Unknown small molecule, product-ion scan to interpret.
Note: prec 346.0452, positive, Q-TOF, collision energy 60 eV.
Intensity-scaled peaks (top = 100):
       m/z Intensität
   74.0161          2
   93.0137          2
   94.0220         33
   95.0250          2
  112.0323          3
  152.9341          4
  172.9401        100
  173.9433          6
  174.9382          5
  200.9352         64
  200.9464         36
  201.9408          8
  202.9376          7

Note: [M+H]+ assumed; M = 346.0452 - 1.0073 = 345.0379 Da.
Allowing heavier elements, C14H17BrFNO3 fits at +1.0 ppm (RDBE 6).
Observed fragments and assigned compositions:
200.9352 C7H3BrFO+, loss of C7H15NO2
172.9401 C6H3BrF+, loss of C8H15NO3
94.0220 C6H3F+, loss of C8H15BrNO3
What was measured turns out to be CCC(C)C(NC(=O)c1ccc(F)cc1Br)C(=O)OC, i.e. C14H17BrFNO3.
